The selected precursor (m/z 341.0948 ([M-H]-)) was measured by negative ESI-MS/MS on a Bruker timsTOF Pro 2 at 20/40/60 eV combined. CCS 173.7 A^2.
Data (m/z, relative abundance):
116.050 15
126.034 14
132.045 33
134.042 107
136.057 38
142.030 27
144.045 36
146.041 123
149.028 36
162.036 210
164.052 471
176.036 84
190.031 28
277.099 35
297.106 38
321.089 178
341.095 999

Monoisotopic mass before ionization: 342.1016. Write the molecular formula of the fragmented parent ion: C18H14FN2O4-. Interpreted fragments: 321.089 C18H13N2O4-, 164.052 C9H7FNO-, 162.036 C9H5FNO-, 146.041 C9H5FN-, 134.042 C8H5FN-. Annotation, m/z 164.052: C9H7FNO-. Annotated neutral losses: FH (hydrogen fluoride) to 321.089. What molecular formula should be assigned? C18H15FN2O4. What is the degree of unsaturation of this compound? 12. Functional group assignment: carboxylic acid, amide, lactam, benzene ring, aryl fluoride. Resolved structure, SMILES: C1(=O)CC(C(=O)NCc2cccc(C(=O)O)c2)c2ccc(F)cc2N1. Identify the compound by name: 3-{[(7-fluoro-2-oxo-1,2,3,4-tetrahydroquinolin-4-yl)formamido]methyl}benzoic acid.
